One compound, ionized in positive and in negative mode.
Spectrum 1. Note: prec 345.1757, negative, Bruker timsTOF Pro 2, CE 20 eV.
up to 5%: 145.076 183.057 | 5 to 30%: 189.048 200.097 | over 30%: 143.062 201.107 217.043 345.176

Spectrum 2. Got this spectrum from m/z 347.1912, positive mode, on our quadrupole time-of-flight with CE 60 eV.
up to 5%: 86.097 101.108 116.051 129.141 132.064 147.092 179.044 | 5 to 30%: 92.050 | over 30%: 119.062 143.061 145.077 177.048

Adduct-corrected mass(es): 346.1830 from 345.1757 as [M-H]-, 346.1839 from 347.1912 as [M+H]+.
Formula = C18H26N4OS
Fragments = from the [M-H]- precursor, 217.043 C11H9N2OS-, 201.107 C9H17N2OS-, 189.048 C10H9N2S-, 145.076 C9H9N2-, 143.062 C9H7N2-
Smiles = CCN1CCCN(C(=O)CSC(C)c2nc3ccccc3[nH]2)CC1
